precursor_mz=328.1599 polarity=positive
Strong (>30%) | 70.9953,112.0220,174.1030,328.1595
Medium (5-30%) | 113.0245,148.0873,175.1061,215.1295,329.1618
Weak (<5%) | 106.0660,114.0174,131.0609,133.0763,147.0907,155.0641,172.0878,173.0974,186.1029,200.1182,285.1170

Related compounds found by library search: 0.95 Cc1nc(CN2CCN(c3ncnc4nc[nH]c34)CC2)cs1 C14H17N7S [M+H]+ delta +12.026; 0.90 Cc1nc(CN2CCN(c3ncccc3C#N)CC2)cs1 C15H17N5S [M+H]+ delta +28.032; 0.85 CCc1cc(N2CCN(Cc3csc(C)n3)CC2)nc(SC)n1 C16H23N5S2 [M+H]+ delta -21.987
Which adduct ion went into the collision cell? [M+H]+
Computed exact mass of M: 327.1518
Neutral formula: C17H21N5S
What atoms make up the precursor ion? C17H22N5S+
Main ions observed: 215.1295 C12H15N4+, 174.1030 C10H12N3+, 112.0220 C5H6NS+
Which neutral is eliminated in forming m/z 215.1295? C5H7NS
Calculate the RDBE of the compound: 10
Best-matching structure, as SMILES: Cc1cc(C)c(C#N)c(N2CCN(Cc3csc(C)n3)CC2)n1
Which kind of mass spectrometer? Bruker timsTOF Pro 2
CE: 20/40/60 eV combined
CCS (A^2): 184.4
